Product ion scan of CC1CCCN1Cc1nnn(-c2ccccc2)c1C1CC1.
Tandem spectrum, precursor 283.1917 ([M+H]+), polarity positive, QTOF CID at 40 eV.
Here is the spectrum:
77.038  0.14
92.049  0.04
98.097  0.16
103.055  0.11
104.050  0.11
115.055  0.13
127.055  0.10
128.050  0.13
128.062  0.33
130.066  0.18
142.066  0.12
144.081  0.09
152.063  0.08
153.069  0.05
154.066  0.80
155.073  0.49
167.074  0.21
168.081  1.00
170.096  0.18
